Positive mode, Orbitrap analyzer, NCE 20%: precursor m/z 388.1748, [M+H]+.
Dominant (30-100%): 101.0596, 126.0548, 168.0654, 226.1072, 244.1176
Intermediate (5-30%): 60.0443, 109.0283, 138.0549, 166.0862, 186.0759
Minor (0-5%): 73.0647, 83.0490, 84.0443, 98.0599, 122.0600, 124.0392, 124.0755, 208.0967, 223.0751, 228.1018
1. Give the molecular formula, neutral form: C21H25NO6
2. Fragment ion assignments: 244.1176 C11H18NO5+; 226.1072 C11H16NO4+; 126.0548 C6H8NO2+
3. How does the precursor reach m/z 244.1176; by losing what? C10H8O
4. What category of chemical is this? Organoheterocyclic compounds > Pyranodioxins
5. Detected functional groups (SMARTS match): amide, alcohol, benzene ring
6. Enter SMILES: C(C)(=O)NC1C(Oc2cccc3ccccc23)OC2COC(C)(C)OC2C1O
